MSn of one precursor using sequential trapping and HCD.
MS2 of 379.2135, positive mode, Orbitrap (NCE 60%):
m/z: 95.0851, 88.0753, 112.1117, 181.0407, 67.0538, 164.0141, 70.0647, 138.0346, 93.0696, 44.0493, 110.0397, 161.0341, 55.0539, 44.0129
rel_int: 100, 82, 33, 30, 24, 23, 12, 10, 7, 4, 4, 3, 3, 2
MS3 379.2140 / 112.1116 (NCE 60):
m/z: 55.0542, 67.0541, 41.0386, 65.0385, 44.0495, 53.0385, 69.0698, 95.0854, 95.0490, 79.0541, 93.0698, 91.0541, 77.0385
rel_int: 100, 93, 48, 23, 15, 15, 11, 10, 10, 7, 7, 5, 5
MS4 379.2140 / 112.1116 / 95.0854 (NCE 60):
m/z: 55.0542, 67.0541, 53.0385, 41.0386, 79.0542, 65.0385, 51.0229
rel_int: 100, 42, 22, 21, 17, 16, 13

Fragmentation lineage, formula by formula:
C19H28FN4O3+, minus C12H14FN3O3 gives C7H14N+, minus H3N gives C7H11+
1. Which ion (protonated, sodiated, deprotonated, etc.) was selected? [M+H]+
2. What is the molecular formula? C19H27FN4O3
3. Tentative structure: NC(=O)c1ccc(F)c(NC(=O)NCC2(N3CCOCC3)CCCCC2)c1
